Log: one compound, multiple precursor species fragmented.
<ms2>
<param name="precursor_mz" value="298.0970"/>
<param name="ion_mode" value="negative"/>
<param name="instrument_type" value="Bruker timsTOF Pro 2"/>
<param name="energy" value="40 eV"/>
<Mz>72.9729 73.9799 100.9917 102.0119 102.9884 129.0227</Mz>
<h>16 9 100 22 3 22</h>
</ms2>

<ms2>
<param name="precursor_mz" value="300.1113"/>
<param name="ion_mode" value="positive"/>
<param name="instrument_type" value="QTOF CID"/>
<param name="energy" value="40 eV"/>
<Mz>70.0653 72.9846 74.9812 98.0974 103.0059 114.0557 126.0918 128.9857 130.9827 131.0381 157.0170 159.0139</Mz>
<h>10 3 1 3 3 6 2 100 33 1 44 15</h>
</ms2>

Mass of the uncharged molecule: 299.1043 from 298.0970 as [M-H]-, 299.1040 from 300.1113 as [M+H]+.
What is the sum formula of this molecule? C13H18ClN3O3. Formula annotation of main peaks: from the [M-H]- precursor, 129.0227 C5H6ClN2-, 100.9917 C3H2ClN2-. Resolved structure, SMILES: CCn1ncc(Cl)c1C(=O)N(CC(C)C(=O)O)C1CC1.
